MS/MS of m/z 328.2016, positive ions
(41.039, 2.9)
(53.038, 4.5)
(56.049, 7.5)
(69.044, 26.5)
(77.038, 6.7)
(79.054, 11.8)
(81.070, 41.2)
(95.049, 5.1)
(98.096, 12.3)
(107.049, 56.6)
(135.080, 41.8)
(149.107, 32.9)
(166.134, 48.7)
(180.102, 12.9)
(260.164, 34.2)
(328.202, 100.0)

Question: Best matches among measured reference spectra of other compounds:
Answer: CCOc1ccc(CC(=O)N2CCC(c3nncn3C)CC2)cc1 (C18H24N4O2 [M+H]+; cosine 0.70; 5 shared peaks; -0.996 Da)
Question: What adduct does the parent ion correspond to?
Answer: [M+H]+
Question: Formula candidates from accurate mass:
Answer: C19H25N3O2 (-1.1 ppm), C14H26ClN7 (+1.5 ppm), C11H27ClFN7O (-2.0 ppm), C14H25F4N3O (+2.9 ppm), C16H26FN3O3 (-4.6 ppm); 13 CHNOPSFCl formulas within 5 ppm
Question: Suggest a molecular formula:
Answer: C19H25N3O2
Question: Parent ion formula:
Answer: C19H26N3O2+
Question: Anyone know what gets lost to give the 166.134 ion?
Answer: C10H10O2
Question: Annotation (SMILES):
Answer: CCOc1ccc(CC(=O)NC2CCC(n3cccn3)CC2)cc1
Question: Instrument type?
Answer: Orbitrap ID-X, MSn scans merged into one pseudo-MS2
Question: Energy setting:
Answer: NCE 20/30/40/60 merged
